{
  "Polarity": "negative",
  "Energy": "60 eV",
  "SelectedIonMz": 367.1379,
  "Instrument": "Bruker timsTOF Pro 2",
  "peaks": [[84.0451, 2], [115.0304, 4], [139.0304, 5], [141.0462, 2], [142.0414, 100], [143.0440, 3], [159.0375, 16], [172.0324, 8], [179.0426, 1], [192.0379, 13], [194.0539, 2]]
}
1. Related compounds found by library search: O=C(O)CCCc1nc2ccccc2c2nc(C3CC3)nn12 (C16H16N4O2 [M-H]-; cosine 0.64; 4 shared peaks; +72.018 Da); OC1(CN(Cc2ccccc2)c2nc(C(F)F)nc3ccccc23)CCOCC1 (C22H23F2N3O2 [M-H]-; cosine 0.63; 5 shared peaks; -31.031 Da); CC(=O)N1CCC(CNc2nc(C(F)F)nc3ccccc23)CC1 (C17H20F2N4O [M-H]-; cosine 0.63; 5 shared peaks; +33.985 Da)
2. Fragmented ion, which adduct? [M-H]-
3. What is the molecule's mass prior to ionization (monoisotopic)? 368.1449
4. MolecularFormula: C20H18F2N4O
5. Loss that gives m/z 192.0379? C11H13NO
6. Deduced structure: O=C1CCCN1c1cccc(CNc2nc(C(F)F)nc3ccccc23)c1
